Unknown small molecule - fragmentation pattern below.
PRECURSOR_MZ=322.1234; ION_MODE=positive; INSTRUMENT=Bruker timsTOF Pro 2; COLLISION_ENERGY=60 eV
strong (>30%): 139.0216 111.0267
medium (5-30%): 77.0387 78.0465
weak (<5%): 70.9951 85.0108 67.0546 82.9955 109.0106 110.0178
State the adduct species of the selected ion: [M+H]+. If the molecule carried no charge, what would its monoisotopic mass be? 321.1147. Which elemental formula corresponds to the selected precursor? C15H20N3O3S+. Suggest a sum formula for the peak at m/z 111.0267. C6H7S+. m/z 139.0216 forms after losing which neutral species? C8H13N3O2. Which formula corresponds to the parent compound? C15H19N3O3S. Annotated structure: COC1CC(c2nc(C)no2)N(C(=O)c2cc(C)sc2C)C1.
